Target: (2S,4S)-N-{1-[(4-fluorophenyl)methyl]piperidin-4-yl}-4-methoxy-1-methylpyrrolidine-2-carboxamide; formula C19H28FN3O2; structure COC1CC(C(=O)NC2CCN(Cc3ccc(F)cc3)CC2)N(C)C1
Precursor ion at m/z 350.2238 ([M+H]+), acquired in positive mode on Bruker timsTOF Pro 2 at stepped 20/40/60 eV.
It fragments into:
Major (30-100%): 82.065 [C5H8N+],109.045 [C7H6F+],114.092 [C6H12NO+],350.224 [C19H29FN3O2+]. Minor (0-5%): 83.029.
Collision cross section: 180.9
